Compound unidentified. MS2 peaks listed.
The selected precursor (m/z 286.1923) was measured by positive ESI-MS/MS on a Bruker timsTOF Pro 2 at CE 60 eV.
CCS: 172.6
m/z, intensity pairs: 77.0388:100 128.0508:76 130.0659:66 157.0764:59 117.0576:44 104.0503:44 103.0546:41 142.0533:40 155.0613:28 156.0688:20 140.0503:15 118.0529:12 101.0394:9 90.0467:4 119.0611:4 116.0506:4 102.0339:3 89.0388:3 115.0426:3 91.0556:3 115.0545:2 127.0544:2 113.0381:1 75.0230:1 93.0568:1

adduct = [M+H]+
formula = C17H23N3O
smiles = CC(O)C1CCCCN1Cc1cnn(-c2ccccc2)c1
